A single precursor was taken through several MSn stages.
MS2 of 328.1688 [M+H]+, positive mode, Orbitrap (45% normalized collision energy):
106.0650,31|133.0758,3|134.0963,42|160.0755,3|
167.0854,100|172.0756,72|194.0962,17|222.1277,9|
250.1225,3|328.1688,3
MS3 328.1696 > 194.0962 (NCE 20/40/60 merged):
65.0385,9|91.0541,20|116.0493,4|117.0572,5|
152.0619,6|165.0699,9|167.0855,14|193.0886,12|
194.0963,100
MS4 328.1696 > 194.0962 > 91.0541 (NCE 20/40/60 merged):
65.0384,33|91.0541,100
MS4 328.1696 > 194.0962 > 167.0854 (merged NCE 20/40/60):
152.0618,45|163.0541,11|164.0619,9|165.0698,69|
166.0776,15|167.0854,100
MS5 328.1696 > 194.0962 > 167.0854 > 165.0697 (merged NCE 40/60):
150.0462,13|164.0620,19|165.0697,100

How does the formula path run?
C23H22NO+ -(C9H10O)-> C14H12N+ -(C7H5N)-> C7H7+
C23H22NO+ -(C9H10O)-> C14H12N+ -(CHN)-> C13H11+ -(H2)-> C13H9+
So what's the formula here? C23H21NO. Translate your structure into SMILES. O=C(C(c1ccccc1)c1ccccc1)N1CCCc2ccccc21.
